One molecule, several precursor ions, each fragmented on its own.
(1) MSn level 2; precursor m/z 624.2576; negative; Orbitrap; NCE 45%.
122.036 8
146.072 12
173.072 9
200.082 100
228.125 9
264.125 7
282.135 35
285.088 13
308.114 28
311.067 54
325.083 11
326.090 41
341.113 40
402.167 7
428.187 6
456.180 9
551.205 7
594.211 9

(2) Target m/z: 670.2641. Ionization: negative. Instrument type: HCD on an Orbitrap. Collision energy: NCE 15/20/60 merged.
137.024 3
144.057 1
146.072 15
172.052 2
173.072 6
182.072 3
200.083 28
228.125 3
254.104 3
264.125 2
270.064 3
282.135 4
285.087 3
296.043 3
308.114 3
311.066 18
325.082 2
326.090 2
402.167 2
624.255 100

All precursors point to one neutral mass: 625.2649 from 624.2576 as [M-H]-; 625.2659 from 670.2641 as [M+HCOO]-.
Question: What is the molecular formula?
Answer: C33H35N7O6
Question: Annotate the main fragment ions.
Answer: from the [M-H]- precursor, 594.211 C31H28N7O6-; 341.113 C18H17N2O5-; 325.083 C17H13N2O5-; 228.125 C12H14N5-; 173.072 C10H9N2O-
Question: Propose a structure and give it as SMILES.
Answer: C=CC(=O)Nc1cc(Nc2ncc(C(=O)Nc3cc(NC(=O)c4cc(OC)c(OC)c(OC)c4)ccc3C)c(NC)n2)ccc1C
Question: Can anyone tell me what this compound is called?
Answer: CHMFL-BMX-078
